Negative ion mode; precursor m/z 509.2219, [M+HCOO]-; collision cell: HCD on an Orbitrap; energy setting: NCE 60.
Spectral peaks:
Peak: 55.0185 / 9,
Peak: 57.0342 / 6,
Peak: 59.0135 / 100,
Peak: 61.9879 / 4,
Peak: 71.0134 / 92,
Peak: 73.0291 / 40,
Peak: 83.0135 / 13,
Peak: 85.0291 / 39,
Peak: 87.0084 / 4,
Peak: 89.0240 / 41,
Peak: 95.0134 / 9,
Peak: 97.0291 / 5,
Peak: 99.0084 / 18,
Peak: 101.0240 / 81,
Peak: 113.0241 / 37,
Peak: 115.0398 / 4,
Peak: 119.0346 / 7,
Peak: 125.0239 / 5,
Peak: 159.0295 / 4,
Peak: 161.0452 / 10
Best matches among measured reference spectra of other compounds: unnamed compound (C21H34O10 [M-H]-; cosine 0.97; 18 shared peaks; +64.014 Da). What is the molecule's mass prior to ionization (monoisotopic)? 464.2258. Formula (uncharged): C21H36O11. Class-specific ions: 113.0241 = hexuronic-acid or hexose ring fragment, 59.0135 = acetate or sugar cross-ring ion. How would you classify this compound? Carbohydrates and carbohydrate conjugates. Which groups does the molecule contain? alcohol, glycoside. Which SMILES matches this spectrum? CC12CCC(C(OC3OC(COC4OCC(O)(CO)C4O)C(O)C(O)C3O)C1)C(C)(C)O2.
